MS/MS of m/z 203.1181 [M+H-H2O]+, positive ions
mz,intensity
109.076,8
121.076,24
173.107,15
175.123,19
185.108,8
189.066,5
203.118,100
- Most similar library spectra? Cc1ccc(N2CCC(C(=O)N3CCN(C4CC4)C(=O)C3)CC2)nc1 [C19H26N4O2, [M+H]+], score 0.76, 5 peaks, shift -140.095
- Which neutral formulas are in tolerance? C12H16N2O2 (+1.0 ppm), C9H17FN2O3 (-4.2 ppm), C7H17ClN6 (+4.8 ppm)
- State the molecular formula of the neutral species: C12H16N2O2
- What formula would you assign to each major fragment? 185.108 C12H13N2+, 175.123 C11H15N2+, 173.107 C11H13N2+, 121.076 C7H9N2+, 109.076 C6H9N2+
- Please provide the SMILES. Cc1ccc(N2CCC(C(=O)O)CC2)nc1
- Can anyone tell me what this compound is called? 1-(5-methylpyridin-2-yl)piperidine-4-carboxylic acid
- Instrument: Orbitrap ID-X
- Collision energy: 20% (normalized)
